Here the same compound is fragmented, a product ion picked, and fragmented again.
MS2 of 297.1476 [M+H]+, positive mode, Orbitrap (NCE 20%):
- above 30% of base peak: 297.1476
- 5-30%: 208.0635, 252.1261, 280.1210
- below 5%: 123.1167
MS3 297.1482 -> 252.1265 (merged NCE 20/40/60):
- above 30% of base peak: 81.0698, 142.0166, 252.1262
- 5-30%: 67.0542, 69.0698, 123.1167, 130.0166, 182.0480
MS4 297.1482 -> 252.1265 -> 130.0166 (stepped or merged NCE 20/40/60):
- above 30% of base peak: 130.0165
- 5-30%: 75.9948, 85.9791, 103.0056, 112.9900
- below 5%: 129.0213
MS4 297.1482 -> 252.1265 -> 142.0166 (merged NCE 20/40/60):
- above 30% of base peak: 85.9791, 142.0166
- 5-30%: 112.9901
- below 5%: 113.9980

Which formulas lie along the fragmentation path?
C14H22ClN4O+ -(CH3NO)-> C13H19ClN3+ -(C9H14)-> C4H5ClN3+
C14H22ClN4O+ -(CH3NO)-> C13H19ClN3+ -(C8H14)-> C5H5ClN3+
FORMULA	C14H21ClN4O
SMILES	CC(C)(CC1CCCN(c2ncncc2Cl)C1)C(N)=O
